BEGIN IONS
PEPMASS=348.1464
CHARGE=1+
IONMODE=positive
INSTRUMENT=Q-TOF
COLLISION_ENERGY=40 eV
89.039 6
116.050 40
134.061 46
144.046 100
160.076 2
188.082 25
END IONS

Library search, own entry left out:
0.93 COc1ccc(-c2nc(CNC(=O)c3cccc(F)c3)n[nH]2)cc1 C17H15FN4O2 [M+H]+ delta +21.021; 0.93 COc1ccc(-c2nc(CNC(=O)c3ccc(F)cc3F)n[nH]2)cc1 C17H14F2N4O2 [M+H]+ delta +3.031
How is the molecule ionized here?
[M+H]+
Mass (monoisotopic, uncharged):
347.1382
Formula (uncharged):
C19H17N5O2
Annotate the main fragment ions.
144.046 C9H6NO+; 134.061 C8H8NO+; 116.050 C8H6N+
Compound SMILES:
COc1ccc(-c2nc(CNC(=O)c3cccc(CC#N)c3)n[nH]2)cc1
Identified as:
3-(cyanomethyl)-N-{[5-(4-methoxyphenyl)-1H-1,2,4-triazol-3-yl]methyl}benzamide
